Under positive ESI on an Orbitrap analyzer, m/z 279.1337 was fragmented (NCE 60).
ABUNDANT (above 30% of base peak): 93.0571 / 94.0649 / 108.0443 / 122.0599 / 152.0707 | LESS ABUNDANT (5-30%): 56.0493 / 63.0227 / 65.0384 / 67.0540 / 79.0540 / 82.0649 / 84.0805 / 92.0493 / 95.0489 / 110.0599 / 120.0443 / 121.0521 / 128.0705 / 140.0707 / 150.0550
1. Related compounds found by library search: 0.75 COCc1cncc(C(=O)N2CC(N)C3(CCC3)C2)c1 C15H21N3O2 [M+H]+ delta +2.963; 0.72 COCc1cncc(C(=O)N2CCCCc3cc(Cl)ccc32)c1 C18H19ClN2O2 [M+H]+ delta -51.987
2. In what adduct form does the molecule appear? [M+H]+
3. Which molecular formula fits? C14H18N2O4
4. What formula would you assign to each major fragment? 152.0707 C8H10NO2+, 150.0550 C8H8NO2+, 122.0599 C7H8NO+, 121.0521 C7H7NO+, 108.0443 C6H6NO+, 94.0649 C6H8N+, 93.0571 C6H7N+, 92.0493 C6H6N+
5. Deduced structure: c1(C(=O)N2CCCC(C(=O)O)C2)cncc(COC)c1
